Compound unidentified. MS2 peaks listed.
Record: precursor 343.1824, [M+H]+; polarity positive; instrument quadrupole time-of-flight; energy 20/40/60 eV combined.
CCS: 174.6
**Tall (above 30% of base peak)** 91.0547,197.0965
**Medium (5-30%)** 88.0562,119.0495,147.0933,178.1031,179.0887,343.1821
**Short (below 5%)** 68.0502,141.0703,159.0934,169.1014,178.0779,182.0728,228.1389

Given [M+H]+, one obtains M = 343.1824 - 1.0073 = 342.1751 Da.
Mass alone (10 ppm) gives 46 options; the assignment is C20H23FN2O2, error +2.2 ppm, RDBE 10.
Key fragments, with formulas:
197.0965 C14H13O+, loss of C6H11FN2O
178.1031 C11H13FN+, loss of C9H11NO2
147.0933 C6H12FN2O+, loss of C14H12O
119.0495 C8H7O+, loss of C12H17FN2O
91.0547 C7H7+, loss of C13H17FN2O2; benzyl/tropylium
88.0562 C4H7FN+, loss of C16H17NO2
Fragment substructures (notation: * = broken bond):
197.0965 *Cc1ccccc1OCc1ccccc1
147.0933 *N(C)C(=O)C1CC(F)CN1
119.0495 *COc1ccccc1C*
91.0547 *Cc1ccccc1
These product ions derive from C(Oc1ccccc1CN(C)C(=O)C1CC(F)CN1)c1ccccc1, molecular formula C20H23FN2O2.
